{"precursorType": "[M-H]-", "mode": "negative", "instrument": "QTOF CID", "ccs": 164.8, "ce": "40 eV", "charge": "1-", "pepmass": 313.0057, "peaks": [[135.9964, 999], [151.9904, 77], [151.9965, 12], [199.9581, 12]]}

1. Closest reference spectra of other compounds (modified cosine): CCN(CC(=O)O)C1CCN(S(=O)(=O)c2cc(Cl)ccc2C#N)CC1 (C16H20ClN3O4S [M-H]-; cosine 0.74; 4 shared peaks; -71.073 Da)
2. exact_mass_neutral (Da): 314.0128
3. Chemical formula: C12H11ClN2O4S
4. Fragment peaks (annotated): 135.9964 C7H3ClN-
5. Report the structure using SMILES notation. C(=O)(O)CN(CC=C)S(=O)(=O)c1ccc(Cl)cc1C#N
